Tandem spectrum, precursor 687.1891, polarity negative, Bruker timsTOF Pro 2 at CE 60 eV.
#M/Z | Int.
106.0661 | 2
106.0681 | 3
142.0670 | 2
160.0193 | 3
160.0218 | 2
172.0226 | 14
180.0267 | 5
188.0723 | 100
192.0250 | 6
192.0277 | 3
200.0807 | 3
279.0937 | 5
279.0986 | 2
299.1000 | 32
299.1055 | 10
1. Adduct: [2M-H]-
2. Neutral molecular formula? C15H15F3N2O4
3. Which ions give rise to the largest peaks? 188.0723 C11H10NO2-
4. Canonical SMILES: C(=O)(O)Cc1cccc(NC(=O)C2CC(=O)N(CC(F)(F)F)C2)c1
